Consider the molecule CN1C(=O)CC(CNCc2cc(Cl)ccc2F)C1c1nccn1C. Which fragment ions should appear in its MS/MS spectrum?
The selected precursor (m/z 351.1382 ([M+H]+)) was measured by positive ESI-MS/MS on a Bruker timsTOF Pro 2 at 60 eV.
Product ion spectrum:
83.0615 14 = C4H7N2+ | 106.0532 4 | 107.0301 3 = C7H4F+ | 107.0609 3 = C6H7N2+ | 121.0768 42 | 143.0067 100 = C7H5ClF+ | 149.0719 4
